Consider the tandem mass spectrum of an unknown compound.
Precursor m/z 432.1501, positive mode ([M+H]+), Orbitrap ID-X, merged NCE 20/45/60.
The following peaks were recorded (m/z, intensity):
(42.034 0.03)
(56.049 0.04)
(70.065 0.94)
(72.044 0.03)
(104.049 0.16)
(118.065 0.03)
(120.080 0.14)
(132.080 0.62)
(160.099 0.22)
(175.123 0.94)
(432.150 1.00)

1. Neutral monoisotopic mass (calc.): 431.1432
2. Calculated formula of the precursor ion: C20H20F6N3O+
3. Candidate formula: C20H19F6N3O
4. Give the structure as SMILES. O=C(CN1CCN(c2ccccc2)CC1)Nc1cc(C(F)(F)F)cc(C(F)(F)F)c1
